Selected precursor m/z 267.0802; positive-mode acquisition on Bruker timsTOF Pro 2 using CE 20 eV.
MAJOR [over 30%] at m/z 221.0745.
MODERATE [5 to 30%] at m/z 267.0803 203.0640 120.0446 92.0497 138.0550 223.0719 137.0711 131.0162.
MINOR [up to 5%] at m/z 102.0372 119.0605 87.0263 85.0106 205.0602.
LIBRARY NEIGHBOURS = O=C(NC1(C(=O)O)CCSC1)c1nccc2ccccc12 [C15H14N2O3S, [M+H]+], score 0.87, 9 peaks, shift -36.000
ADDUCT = [M+H]+
CANDIDATE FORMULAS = C12H14N2O3S (+1.5 ppm), C9H15FN2O4S (-2.8 ppm), C9H12F6O2 (-4.6 ppm), C8H13F2N4O2P (-5.6 ppm); 32 CHNOPSFCl formulas within 10 ppm
FORMULA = C12H14N2O3S
PRECURSOR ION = C12H15N2O3S+
FRAGMENTS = 221.0745 C11H13N2OS+, 203.0640 C11H11N2S+, 120.0446 C7H6NO+
NEUTRAL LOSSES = CH2O2 (formic acid (or H2O + CO)) to 221.0745
SMILES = Cc1cccc(C(=O)NC2(C(=O)O)CCSC2)n1
